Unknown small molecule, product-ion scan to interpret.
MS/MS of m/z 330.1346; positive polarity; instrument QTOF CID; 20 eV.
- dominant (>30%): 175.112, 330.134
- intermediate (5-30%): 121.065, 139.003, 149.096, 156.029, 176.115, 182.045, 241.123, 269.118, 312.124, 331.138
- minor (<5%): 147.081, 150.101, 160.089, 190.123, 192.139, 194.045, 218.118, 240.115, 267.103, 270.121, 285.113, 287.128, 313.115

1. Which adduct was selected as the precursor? [M+H]+
2. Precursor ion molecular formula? C18H20NO5+
3. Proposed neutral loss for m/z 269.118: CH3NO2
4. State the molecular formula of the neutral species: C18H19NO5
5. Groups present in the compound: carboxylic acid, amide, methoxy, benzene ring, furan
6. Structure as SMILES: COc1ccc2c(c1)CC(C)N(C(=O)c1ccc(C(=O)O)o1)C2C
7. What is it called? 5-(6-methoxy-1,3-dimethyl-1,2,3,4-tetrahydroisoquinoline-2-carbonyl)furan-2-carboxylic acid
